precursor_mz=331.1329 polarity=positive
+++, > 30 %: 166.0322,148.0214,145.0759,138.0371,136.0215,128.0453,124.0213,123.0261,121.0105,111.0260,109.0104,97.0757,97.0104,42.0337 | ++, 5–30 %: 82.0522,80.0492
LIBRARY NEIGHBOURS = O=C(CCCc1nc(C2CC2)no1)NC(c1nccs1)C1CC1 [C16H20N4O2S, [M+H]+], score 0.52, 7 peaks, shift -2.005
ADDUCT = [M+H]+
CANDIDATE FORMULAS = C13H20FN4O3P (-0.2 ppm), C15H18N6OS (-2.0 ppm), C16H24Cl2N2O (-2.9 ppm), C17H18F4O2 (+4.0 ppm); 31 CHNOPSFCl formulas within 5 ppm
FORMULA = C15H18N6OS
GROUPS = amide; thiophene; pyrazole
SMILES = c1(C)cc(C)n(C(CNC(=O)c2cn(C)nn2)c2cccs2)n1
INSTRUMENT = Orbitrap ID-X
COLLISION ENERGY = NCE 60%
